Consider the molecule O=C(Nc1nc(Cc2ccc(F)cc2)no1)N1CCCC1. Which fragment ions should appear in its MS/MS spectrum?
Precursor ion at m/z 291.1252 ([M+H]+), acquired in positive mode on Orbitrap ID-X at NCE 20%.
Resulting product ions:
strong (>30%): 98.0599 [C5H8NO+] 109.0447 [C7H6F+] 151.0665 [C8H8FN2+]
medium (5-30%): 72.0807 [C4H10N+] 97.0759 [C5H9N2+] 115.0865 [C5H11N2O+] 141.0658 177.0459 [C9H6FN2O+] 291.1254 [C14H16FN4O2+]
weak (<5%): 55.0542 [C4H7+] 220.0518 [C10H7FN3O2+]
